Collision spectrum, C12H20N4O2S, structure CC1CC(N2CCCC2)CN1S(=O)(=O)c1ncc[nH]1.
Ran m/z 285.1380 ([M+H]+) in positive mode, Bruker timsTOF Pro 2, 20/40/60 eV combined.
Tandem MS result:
large [> 30 %]:
285.139 [C12H21N4O2S+], 111.092 [C6H11N2+]
medium [5–30 %]:
155.155 [C9H19N2+], 113.108 [C6H13N2+], 162.103, 84.081 [C5H10N+], 82.065 [C5H8N+]
small [≤ 5 %]:
98.097 [C6H12N+], 94.065 [C6H8N+], 72.081 [C4H10N+], 69.045 [C3H5N2+], 70.065 [C4H8N+]
Ion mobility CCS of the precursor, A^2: 157.5
